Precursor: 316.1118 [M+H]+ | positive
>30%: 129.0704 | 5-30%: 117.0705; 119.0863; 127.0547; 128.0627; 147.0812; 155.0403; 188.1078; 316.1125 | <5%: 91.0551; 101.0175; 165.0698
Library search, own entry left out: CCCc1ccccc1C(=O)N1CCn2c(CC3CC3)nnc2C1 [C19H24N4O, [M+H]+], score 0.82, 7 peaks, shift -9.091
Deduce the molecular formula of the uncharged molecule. C16H17N3O2S
Assign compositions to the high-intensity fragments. 188.1078 C12H14NO+; 147.0812 C10H11O+; 129.0704 C10H9+; 128.0627 C10H8+; 127.0547 C10H7+; 119.0863 C9H11+; 117.0705 C9H9+; 91.0551 C7H7+
Neutral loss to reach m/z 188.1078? C4H4N2OS
Notes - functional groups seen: amide, benzene ring, morpholine
Structure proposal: Cc1nnsc1C(=O)N1CCOC2(CCc3ccccc32)C1
Instrument: Bruker timsTOF Pro 2
Collision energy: 40 eV
Collision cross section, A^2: 169.2
